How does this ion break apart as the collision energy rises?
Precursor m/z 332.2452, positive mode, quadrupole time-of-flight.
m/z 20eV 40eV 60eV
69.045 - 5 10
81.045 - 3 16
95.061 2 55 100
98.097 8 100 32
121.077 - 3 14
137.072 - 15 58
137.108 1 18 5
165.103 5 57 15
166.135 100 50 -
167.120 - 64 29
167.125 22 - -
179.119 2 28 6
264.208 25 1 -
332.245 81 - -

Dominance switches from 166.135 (C9H16N3+) to 95.061 (C5H7N2+) across the collision energy range.
- How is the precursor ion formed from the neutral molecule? [M+H]+
- Based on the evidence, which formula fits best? C18H29N5O
- Assigned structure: CC(C)C(Cn1cccn1)NCC1CCCOC1c1ccnn1C
